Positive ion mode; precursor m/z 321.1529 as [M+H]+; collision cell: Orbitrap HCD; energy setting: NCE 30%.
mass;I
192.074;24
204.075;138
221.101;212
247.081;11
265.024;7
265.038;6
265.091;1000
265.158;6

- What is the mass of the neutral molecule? 320.1460
- State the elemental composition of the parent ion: C13H20F3N4O2+
- Label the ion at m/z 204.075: C8H9F3N3+
- what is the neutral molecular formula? C13H19F3N4O2
- What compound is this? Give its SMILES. CC(C)(C)OC(=O)NCc1nnc2n1CC(C(F)(F)F)CC2
